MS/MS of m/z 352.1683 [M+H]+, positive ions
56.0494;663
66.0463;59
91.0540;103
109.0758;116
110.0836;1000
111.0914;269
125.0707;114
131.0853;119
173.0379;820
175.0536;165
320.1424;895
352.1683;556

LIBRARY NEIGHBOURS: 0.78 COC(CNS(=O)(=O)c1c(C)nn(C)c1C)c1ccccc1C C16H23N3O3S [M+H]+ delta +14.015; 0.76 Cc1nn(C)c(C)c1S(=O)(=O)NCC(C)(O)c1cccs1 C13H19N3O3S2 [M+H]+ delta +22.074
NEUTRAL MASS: 351.1617
CANDIDATE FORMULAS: C15H27FNO5P (-0.2 ppm), C17H25N3O3S (-1.8 ppm), C15H19F2N7O (-2.5 ppm); 23 CHNOPSFCl formulas within 5 ppm
FORMULA: C17H25N3O3S
NEUTRAL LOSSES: CH4O (methanol) to 320.1424
SMILES: CCC(CNS(=O)(=O)c1c(C)nn(C)c1C)(OC)c1ccccc1
INSTRUMENT: Orbitrap ID-X, MSn scans merged into one pseudo-MS2
COLLISION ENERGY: merged NCE 20/30/40/60
